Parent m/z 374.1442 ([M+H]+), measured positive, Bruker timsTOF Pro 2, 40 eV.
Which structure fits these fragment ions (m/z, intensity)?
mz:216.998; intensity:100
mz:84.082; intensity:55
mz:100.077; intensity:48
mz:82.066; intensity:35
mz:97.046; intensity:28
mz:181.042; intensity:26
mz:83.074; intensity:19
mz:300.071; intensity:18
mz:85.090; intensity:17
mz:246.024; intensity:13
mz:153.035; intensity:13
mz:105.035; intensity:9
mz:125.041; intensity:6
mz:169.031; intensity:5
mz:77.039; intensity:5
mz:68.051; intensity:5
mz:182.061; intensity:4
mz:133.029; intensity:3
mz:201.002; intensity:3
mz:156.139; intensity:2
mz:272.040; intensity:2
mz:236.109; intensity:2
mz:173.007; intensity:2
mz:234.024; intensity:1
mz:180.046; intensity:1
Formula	C17H24FNO5S
Smiles	Cc1cc(C(=O)O)c(F)c(S(=O)(=O)N2CCC(OCC(C)C)CC2)c1
